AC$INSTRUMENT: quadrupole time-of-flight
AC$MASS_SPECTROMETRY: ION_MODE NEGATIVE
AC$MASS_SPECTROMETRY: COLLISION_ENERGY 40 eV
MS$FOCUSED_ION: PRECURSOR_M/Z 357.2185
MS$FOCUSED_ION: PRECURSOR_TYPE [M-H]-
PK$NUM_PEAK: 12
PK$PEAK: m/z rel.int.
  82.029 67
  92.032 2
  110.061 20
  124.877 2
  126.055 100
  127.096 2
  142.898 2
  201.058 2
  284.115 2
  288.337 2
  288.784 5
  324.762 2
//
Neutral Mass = 358.2256
Formula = C21H30N2O3
Groups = carboxylic acid; amide; tertiary amine; benzene ring; piperidine; pyrrolidine
Smiles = Cc1ccc(CCC2CCN(C(=O)CN3CCCC3C(=O)O)CC2)cc1
